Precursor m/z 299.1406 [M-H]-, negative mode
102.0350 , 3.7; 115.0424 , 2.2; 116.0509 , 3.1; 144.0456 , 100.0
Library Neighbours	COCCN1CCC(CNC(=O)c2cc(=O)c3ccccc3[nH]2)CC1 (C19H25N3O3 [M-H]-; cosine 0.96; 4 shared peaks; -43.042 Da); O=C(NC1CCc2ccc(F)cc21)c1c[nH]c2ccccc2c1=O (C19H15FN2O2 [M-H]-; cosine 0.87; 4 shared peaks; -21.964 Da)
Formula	C17H20N2O3
Fragments	144.0456 C9H6NO-, 116.0509 C8H6N-
Rdbe	9
Groups	amide; alcohol; benzene ring; pyridine
Smiles	c1cccc2c(=O)cc(C(=O)NCC3(O)CCCCC3)[nH]c12
Instrument	Bruker timsTOF Pro 2
Collision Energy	60 eV
Ccs	177.4
